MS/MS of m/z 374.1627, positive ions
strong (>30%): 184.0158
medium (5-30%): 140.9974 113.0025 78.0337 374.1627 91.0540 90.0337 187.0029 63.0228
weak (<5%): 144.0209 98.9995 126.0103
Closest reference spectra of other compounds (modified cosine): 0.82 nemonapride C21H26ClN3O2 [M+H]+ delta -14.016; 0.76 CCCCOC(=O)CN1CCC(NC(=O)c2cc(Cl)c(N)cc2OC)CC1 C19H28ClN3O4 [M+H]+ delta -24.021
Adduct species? [M+H]+
Write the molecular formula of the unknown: C20H24ClN3O2
Give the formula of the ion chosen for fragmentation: C20H25ClN3O2+
Identify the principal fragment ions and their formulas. 184.0158 C8H7ClNO2+, 91.0540 C7H7+, 78.0337 C5H4N+
Hallmark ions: 91.0540 = benzyl/tropylium
rdbe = 10
Putative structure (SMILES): COc1cc(N)c(Cl)cc1C(=O)NC1CCN(Cc2ccccc2)CC1
Compound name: Clebopride
Instrument: Orbitrap ID-X, MSn scans merged into one pseudo-MS2
Collision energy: NCE 20/30/40/60 merged
